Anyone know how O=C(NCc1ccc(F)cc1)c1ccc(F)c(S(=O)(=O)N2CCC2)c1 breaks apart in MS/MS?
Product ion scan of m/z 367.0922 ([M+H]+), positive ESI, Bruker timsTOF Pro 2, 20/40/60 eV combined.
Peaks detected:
# Strong (above 30% of base peak)
109.0456
# Medium (5-30%)
83.0294, 242.0286, 367.0934
